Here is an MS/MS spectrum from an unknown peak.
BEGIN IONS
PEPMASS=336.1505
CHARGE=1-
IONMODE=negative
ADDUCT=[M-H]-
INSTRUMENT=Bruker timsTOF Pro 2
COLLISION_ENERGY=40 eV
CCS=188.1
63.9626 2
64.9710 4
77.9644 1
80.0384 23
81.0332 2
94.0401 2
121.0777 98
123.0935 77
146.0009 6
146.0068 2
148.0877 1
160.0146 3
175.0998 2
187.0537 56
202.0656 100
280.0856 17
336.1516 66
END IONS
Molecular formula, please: C15H23N5O2S
Connectivity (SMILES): CC(C)Cn1cnc(S(=O)(=O)NCC2CCc3nccn3C2)c1
